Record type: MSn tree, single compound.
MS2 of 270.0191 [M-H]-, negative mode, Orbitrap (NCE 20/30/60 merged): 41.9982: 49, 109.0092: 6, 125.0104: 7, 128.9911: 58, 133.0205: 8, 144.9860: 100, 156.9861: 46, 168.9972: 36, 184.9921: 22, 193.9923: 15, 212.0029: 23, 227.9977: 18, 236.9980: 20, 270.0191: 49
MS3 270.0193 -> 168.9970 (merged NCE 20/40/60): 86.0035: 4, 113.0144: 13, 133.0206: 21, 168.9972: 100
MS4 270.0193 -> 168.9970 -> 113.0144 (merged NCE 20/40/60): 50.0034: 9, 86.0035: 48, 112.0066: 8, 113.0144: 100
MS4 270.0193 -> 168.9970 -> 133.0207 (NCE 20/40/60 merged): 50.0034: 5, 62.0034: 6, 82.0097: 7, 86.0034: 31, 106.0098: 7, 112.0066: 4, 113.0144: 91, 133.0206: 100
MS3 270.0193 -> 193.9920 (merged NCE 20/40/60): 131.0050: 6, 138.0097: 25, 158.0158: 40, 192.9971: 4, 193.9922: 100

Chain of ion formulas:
C9H6ClFN5O2- -(C2H3N3O2)-> C7H3ClFN2- -(ClFH2)-> C7HN2-
C9H6ClFN5O2- -(C2H3N3O2)-> C7H3ClFN2- -(ClH)-> C7H2FN2-
C9H6ClFN5O2- -(CH4N2O2)-> C8H2ClFN3-
{"formula": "C9H7ClFN5O2", "smiles": "Nc1nonc1C(=Nc1ccc(F)c(Cl)c1)NO"}
